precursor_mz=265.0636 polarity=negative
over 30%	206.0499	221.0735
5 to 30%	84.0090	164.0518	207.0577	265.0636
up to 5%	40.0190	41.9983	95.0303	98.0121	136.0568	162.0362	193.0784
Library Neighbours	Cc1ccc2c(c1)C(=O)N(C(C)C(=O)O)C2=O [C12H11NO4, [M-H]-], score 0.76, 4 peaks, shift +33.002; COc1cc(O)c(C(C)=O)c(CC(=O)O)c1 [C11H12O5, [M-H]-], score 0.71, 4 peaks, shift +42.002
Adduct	[M-H]-
Candidate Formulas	C13H15O4P (+0.3 ppm), C12H11FN2O4 (+2.2 ppm), C8H10N8OS (+3.9 ppm), C10H16FO5P (-4.0 ppm), C11H16ClFO4 (-4.7 ppm); 16 CHNOPSFCl formulas within 5 ppm
Formula	C12H11FN2O4
Fragments	221.0735 C11H10FN2O2-; 206.0499 C10H7FN2O2-; 164.0518 C9H7FNO-
Smiles	CC1(c2ccc(F)cc2)NC(=O)N(CC(=O)O)C1=O
Instrument	Orbitrap ID-X
Collision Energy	NCE 30
